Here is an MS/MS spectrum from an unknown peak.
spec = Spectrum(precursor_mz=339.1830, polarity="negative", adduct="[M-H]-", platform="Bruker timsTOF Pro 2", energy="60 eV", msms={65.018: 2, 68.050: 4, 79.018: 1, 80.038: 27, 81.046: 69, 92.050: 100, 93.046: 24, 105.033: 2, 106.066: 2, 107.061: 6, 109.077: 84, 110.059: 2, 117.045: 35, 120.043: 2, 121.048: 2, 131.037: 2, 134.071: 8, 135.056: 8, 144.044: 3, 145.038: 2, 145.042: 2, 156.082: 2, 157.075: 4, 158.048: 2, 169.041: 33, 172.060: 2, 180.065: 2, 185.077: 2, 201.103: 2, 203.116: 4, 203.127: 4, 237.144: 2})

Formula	C19H24N4O2
Smiles	CCCc1cc(C(=O)Nc2ccccc2C(=O)N2CCCCC2)[nH]n1
